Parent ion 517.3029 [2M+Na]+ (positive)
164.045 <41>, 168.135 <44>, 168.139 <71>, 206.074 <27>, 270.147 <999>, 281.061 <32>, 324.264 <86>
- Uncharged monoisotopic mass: 247.1572
- Molecular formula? C15H21NO2
- Assign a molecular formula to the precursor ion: C30H42N2NaO4+
- Label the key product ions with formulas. 270.147 C15H21NNaO2+
- Groups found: amide, benzene ring
- Candidate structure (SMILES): Cc1ccc(NC(=O)C2CCOC(C)C2)cc1C
- Instrument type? Bruker timsTOF Pro 2
- Energy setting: 40 eV
- CCS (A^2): 226.3
